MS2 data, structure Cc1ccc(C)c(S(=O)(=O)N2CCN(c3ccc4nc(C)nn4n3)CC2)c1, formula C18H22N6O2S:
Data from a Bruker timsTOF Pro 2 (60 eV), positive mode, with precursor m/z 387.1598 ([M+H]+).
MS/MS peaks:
162.079, 100%
135.069, 78%
176.094, 64%
190.109, 58%
136.075, 43%
121.077, 29%
148.080, 27%
217.120, 26%
149.083, 26%
134.072, 19%
107.061, 18%
108.069, 17%
122.075, 16%
120.069, 12%
188.093, 12%
161.083, 11%
